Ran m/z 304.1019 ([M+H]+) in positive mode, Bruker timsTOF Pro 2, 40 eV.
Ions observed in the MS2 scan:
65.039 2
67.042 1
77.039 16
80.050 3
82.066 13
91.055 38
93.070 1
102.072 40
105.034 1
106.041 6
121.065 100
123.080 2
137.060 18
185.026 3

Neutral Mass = 303.0941
Formula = C13H18FNO4S
Precursor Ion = C13H19FNO4S+
Fragments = 121.065 C8H9O+; 102.072 C5H9FN+; 91.055 C7H7+
Smiles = COc1ccc(S(=O)(=O)N2CC(F)CC2CO)c(C)c1
